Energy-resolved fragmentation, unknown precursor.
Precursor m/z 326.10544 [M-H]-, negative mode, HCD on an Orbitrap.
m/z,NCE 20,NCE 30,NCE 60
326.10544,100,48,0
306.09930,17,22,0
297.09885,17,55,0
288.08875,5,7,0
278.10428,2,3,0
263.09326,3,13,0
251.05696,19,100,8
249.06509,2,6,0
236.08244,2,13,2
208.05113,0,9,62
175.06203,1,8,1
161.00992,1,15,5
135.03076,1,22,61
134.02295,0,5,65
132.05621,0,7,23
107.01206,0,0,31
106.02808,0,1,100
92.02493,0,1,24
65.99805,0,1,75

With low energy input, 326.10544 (C16H13FN5O2-) is the prominent product ion; with high energy input, 106.02808 (C4H2N4-) is.
{"fragments": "306.09930 C16H12N5O2-, 251.05696 C13H7N4O2-, 161.00992 C6HN4O2-, 135.03076 C5H3N4O-, 134.02295 C5H2N4O-, 106.02808 C4H2N4-", "formula": "C16H14FN5O2", "smiles": "O=C(c1[nH]nc2c(=O)[nH]cnc12)N(Cc1ccccc1F)C1CC1"}
